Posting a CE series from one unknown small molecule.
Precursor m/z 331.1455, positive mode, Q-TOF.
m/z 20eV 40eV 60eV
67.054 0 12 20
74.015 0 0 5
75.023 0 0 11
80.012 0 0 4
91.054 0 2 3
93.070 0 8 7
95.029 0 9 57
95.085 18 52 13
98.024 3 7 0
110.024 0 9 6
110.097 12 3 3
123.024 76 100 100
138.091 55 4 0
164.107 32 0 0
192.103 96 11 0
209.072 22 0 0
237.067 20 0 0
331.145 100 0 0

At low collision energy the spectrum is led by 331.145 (C18H20FN2O3+); at high energy, 123.024 (C7H4FO+) takes over.
adduct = [M+H-NH3]+
formula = C18H22FN3O3
smiles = NC(=O)CC(NC(=O)c1ccccc1F)C(=O)N1CCCC2(CC2)C1
